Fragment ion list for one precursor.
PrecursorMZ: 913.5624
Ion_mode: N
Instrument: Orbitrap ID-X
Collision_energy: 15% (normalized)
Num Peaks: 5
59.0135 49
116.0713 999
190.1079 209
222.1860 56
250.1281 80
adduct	[M+HCOO]-
neutral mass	868.5660
precursor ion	C47H81N2O15-
fragments	190.1079 C8H16NO4-; 116.0713 C5H10NO2-; 59.0135 C2H3O2-
diagnostic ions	59.0135 = acetate or sugar cross-ring ion
formula	C46H80N2O13
rdbe	8
class	Carbohydrates and carbohydrate conjugates
groups	lactone, ketone, alcohol, methoxy, tertiary amine, piperidine
smiles	C1=CC(=O)C(C)CC(CCN2CC(C)CC(C)C2)C(OC2OC(C)C(O)C(N(C)C)C2O)C(C)C(O)CC(=O)OC(CC)C(COC2OC(C)C(O)C(OC)C2OC)C=C1C
name	Tilmicosin
